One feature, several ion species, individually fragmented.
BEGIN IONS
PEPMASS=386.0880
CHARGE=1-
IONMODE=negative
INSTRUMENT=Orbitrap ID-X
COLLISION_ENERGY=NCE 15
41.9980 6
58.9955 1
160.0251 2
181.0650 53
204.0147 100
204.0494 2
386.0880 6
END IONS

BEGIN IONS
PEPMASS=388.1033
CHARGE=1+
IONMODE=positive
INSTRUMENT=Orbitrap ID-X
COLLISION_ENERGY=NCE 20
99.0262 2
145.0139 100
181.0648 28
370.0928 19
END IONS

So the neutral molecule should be 387.0953 from 386.0880 as [M-H]-, 387.0960 from 388.1033 as [M+H]+.
formula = C20H21NO3S2
fragments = from the [M+H]+ precursor, 370.0928 C20H20NO2S2+, 181.0648 C13H9O+, 145.0139 C6H9S2+
smiles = c1cccc2c1Oc1ccccc1C2C(=O)NCC1(O)CSCCSC1
